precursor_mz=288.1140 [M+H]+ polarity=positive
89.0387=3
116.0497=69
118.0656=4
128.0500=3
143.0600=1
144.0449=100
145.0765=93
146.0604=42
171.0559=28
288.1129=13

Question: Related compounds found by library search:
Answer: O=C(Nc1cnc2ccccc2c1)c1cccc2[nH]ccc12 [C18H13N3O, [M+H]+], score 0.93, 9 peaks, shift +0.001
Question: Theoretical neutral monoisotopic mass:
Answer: 287.1059
Question: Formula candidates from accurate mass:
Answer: C9H22ClN3O3S (-1.1 ppm), C18H13N3O (+3.0 ppm), C12H15F2N3O3 (-5.0 ppm), C8H19F2N5S2 (+6.0 ppm), C9H16F3N3O4 (-8.9 ppm); 32 CHNOPSFCl formulas within 10 ppm
Question: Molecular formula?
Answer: C18H13N3O
Question: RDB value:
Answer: 14
Question: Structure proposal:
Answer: O=C(Nc1ccc2ncccc2c1)c1cccc2[nH]ccc12
Question: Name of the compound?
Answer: N-(quinolin-6-yl)-1H-indole-4-carboxamide
Question: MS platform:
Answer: Bruker timsTOF Pro 2
Question: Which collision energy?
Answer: 40 eV
Question: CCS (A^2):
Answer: 173.3
